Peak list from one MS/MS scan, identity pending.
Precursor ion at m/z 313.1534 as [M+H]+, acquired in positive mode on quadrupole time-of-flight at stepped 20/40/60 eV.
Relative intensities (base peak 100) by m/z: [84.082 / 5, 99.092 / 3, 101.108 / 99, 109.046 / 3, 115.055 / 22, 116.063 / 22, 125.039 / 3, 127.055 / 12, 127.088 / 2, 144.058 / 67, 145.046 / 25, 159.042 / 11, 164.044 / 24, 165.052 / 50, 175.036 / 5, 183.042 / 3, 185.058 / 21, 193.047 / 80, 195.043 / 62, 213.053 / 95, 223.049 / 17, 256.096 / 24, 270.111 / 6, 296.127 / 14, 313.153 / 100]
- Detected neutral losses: H3N (ammonia) to 296.127
- Molecular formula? C16H19F3N2O
- What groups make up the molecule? amide; secondary amine; benzene ring; piperazine; trifluoromethyl
- Structure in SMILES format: CC1CNCCN1C(=O)C1CC1c1cccc(C(F)(F)F)c1
